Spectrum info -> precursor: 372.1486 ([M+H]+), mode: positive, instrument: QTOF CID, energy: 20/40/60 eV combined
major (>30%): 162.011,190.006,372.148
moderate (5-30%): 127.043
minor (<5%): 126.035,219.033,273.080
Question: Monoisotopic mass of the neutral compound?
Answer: 371.1401
Question: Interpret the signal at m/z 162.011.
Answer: C9H5ClN+
Question: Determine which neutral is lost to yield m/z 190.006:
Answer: C10H18N2O
Question: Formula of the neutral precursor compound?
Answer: C20H22ClN3O2
Question: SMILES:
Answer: O=C(c1cc(Cl)cc2cccnc12)N1CCC(N2CCCCC2=O)CC1
